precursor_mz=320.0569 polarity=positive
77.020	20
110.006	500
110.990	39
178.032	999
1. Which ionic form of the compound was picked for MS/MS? [M+H]+
2. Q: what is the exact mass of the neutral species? 319.0490
3. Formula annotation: C13H12F3NO3S
4. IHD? 7
5. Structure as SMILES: Cc1oc(-c2cccs2)nc1CC(=O)OCCC(F)(F)F
6. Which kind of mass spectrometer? Bruker timsTOF Pro 2
7. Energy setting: 40 eV
8. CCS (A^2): 168.2
